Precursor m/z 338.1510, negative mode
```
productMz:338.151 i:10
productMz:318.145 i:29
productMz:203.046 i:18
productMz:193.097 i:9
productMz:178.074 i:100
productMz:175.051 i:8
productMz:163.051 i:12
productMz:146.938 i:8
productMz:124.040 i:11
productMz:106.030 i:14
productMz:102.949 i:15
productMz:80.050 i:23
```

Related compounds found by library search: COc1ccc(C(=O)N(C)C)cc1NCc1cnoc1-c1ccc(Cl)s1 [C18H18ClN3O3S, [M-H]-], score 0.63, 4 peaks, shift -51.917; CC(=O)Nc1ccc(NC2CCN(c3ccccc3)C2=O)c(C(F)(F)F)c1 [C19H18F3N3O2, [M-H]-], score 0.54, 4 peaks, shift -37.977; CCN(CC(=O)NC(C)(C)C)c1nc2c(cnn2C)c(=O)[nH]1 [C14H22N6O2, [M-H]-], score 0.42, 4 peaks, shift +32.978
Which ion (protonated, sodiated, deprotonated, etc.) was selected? [M-H]-
Theoretical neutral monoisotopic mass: 339.1594
Which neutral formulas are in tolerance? C10H23FN7O3P (-0.4 ppm), C16H22FN3O4 (-3.4 ppm), C14H30ClN3S2 (+3.9 ppm), C17H26NO4P (-4.9 ppm); 22 CHNOPSFCl formulas within 5 ppm
Which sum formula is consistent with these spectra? C16H22FN3O4
Report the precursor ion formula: C16H21FN3O4-
DBE: 7
Functional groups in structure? amide, alcohol, methoxy, urea, benzene ring, pyrrolidine
Compound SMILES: COc1cc(C(=O)N(C)C)ccc1NC(=O)N1CCC(F)(CO)C1
Instrument: Orbitrap ID-X, MSn scans merged into one pseudo-MS2
CE: merged NCE 15/20/40/60
